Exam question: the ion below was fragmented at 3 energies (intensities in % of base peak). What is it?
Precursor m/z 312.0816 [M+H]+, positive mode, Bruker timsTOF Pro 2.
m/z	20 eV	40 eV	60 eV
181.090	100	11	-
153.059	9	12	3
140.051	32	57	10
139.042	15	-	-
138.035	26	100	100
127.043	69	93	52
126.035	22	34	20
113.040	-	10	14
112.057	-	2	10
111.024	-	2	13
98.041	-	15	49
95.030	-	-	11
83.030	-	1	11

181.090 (C10H12FNO+) is most intense at low collision energy but is overtaken by 138.035 (C7H5FNO+) at high collision energy.
FRAGMENTS: 181.090 C10H12FNO+; 140.051 C7H7FNO+; 138.035 C7H5FNO+; 126.035 C6H5FNO+; 113.040 C6H6FO+; 112.057 C6H7FN+; 111.024 C6H4FO+; 98.041 C5H5FN+
FORMULA: C13H14FN3O3S
SMILES: O=S(=O)(Nc1cc(F)ccc1OCC1CC1)c1cn[nH]c1
NAME: N-[2-(cyclopropylmethoxy)-5-fluorophenyl]-1H-pyrazole-4-sulfonamide
